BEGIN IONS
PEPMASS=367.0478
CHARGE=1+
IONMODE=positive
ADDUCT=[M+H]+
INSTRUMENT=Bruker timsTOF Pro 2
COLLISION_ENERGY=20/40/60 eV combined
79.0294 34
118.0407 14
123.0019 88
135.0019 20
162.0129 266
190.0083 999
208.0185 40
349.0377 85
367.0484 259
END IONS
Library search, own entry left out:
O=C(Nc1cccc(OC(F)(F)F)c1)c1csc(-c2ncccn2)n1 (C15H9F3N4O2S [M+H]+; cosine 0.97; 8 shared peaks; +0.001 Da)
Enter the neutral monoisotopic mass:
366.0398
Formulas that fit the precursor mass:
C15H9F3N4O2S (+1.9 ppm), C11H11N8O3PS (-2.0 ppm), C13H11FN6O2S2 (+9.9 ppm), C10H14ClF3N2O7 (-9.9 ppm), C13H9F2N6O3P (-10.0 ppm); 174 CHNOPSFCl formulas within 10 ppm
Chemical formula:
C15H9F3N4O2S
Total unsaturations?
12
Q: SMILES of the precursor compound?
O=C(Nc1ccc(OC(F)(F)F)cc1)c1csc(-c2ncccn2)n1
What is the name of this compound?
2-(pyrimidin-2-yl)-N-[4-(trifluoromethoxy)phenyl]-1,3-thiazole-4-carboxamide
